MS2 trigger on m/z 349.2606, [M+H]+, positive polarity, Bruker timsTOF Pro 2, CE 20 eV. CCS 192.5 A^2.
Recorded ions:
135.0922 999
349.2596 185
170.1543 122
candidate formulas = C19H32N4O2 (+2.3 ppm), C18H36O6 (+6.1 ppm), C16H36N4O2S (-7.4 ppm); 13 CHNOPSFCl formulas within 10 ppm
formula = C19H32N4O2
fragments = 170.1543 C10H20NO+; 135.0922 C8H11N2+
groups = amide; tertiary amine; pyridine; morpholine
smiles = CC1CN(C(C(=O)NCc2ccc(N(C)C)nc2)C(C)C)CC(C)O1
name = N-{[6-(dimethylamino)pyridin-3-yl]methyl}-2-(2,6-dimethylmorpholin-4-yl)-3-methylbutanamide
